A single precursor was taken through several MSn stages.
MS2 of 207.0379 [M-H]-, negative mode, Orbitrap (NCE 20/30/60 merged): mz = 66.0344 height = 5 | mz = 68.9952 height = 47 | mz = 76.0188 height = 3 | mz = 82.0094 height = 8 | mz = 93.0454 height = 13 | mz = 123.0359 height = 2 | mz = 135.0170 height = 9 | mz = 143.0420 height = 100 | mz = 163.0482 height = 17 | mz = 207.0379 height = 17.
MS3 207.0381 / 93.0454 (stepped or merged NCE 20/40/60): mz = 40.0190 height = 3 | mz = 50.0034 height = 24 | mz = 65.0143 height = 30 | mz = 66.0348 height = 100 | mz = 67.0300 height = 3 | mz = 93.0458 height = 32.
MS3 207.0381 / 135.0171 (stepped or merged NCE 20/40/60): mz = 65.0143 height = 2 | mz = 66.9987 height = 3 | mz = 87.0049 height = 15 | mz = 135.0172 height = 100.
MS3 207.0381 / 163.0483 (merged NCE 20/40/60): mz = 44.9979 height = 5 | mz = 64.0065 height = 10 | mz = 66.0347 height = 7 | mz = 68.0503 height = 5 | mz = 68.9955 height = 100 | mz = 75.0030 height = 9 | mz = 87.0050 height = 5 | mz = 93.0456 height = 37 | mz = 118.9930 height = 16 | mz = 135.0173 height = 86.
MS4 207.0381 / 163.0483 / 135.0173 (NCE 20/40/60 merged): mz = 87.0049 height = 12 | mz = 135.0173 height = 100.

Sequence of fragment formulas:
C7H6F3N2O2-, minus C2HF3O2 gives C5H5N2-
C7H6F3N2O2-, minus C3H4O2 gives C4H2F3N2-
C7H6F3N2O2-, minus CO2 gives C6H6F3N2-, minus C2H4 gives C4H2F3N2-
Formula: C7H7F3N2O2
Name: 2-[3-(trifluoromethyl)-1H-pyrazol-1-yl]propanoic acid
Smiles: CC(C(=O)O)n1ccc(C(F)(F)F)n1
